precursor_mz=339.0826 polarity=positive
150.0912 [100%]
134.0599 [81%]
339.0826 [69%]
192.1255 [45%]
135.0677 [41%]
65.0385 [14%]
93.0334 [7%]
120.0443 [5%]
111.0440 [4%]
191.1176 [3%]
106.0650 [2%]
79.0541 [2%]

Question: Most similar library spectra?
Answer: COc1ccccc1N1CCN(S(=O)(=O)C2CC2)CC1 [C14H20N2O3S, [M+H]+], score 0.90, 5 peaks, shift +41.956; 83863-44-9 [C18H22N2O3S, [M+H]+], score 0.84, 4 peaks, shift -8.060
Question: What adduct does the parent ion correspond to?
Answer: [M+H]+
Question: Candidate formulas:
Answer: C12H16F2N2O5S (+1.6 ppm), C15H18N2O3S2 (-1.7 ppm), C8H15F4N4O4P (-4.1 ppm); 54 CHNOPSFCl formulas within 5 ppm
Question: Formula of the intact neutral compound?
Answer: C15H18N2O3S2
Question: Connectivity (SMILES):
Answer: COc1ccccc1N1CCN(S(=O)(=O)c2cccs2)CC1
Question: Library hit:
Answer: 1-(2-Methoxy-phenyl)-4-(thiophene-2-sulfonyl)-piperazine
Question: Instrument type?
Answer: Orbitrap ID-X, MSn scans merged into one pseudo-MS2
Question: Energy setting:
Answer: stepped or merged NCE 20/30/40/60
